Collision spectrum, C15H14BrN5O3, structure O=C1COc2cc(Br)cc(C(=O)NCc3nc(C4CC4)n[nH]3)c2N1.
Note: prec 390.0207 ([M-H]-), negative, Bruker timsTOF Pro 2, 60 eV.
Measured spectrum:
78.9187:94; 195.9408:9; 197.9557:100; 222.9504:4; 225.9519:54
CCS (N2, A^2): 184.2
